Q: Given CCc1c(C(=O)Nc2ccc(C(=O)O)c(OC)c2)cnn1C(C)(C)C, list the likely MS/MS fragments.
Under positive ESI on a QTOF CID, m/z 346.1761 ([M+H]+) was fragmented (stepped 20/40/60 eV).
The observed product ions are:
**Intense, 30-100%** 123.0561, 150.0558, 290.1136
**Moderate, 5-30%** 95.0612, 179.1185, 272.1031, 328.1661, 346.1759
**Faint, 0-5%** 92.0503, 107.0370, 109.0530, 151.0400
Ion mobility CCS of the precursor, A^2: 192.1
